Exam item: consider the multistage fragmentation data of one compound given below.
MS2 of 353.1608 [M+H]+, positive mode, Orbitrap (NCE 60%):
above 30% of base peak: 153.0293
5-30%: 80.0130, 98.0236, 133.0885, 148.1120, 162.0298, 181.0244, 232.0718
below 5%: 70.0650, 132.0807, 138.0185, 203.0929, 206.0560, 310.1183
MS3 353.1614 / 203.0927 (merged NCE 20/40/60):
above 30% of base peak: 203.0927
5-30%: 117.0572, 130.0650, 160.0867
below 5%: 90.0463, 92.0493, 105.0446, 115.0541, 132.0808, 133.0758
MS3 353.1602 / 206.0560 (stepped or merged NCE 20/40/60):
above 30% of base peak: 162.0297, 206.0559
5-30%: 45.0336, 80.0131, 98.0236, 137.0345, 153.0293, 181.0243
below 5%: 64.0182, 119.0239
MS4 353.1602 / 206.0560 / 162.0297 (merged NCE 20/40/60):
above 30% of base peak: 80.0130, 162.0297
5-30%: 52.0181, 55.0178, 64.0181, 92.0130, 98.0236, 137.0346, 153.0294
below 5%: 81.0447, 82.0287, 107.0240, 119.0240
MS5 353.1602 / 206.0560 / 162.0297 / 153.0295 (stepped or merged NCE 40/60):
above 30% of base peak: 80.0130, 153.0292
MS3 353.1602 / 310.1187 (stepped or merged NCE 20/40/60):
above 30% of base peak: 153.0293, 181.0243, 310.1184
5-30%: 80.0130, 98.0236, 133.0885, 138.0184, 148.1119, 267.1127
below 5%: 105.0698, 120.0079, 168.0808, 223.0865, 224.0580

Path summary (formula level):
C19H21N4O3+, minus C9H10O2 gives C10H11N4O+
C19H21N4O3+, minus C10H13N gives C9H8N3O3+, minus C2H4O gives C7H4N3O2+
C19H21N4O3+, minus C2H5N gives C17H16N3O3+
Anyone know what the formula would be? C19H20N4O3
Resolved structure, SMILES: Cc1cccc(N2CCN(C(=O)c3ccc4oc(=O)[nH]c4n3)CC2)c1C
Identity: 5-[4-(2,3-dimethylphenyl)piperazine-1-carbonyl]-2H,3H-[1,3]oxazolo[4,5-b]pyridin-2-one
